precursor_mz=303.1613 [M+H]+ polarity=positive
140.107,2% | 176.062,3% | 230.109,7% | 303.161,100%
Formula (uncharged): C16H19FN4O. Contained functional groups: amide, benzene ring, piperidine, pyrimidine, aryl fluoride. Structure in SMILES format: CC(=O)N(C)C1CCN(c2ncnc3cc(F)ccc23)CC1. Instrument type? Orbitrap ID-X. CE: NCE 20%.
